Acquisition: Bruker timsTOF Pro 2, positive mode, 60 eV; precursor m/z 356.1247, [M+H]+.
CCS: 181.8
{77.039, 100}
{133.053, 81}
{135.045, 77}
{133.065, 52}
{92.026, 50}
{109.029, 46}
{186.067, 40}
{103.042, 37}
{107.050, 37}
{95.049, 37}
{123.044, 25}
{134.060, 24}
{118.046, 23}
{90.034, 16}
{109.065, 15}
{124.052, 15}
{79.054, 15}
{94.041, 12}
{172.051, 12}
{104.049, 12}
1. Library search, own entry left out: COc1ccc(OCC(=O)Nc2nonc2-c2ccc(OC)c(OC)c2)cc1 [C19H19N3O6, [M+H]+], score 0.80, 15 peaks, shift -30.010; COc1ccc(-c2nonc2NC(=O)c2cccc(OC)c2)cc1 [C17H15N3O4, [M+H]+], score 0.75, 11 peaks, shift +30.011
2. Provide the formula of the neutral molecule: C18H17N3O5
3. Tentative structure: COc1ccc(OCC(=O)Nc2nonc2-c2ccc(OC)cc2)cc1
